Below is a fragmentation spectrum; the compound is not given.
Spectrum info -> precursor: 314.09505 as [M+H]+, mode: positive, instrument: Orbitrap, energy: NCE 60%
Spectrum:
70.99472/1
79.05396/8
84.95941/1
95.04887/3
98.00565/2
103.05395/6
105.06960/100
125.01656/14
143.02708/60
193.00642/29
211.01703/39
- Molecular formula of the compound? C16H15N3O2S
- SMILES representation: Cc1csc2ncc(C(=O)NC(C)c3ccccc3)c(=O)n12
